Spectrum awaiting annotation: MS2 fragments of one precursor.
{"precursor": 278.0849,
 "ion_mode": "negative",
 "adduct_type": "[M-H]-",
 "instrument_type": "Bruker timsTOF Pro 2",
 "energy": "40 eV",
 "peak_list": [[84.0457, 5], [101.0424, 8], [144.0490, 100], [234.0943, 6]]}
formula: C14H17NO3S
smiles: O=C(O)c1ccc(CNC(=O)C2CCSCC2)cc1
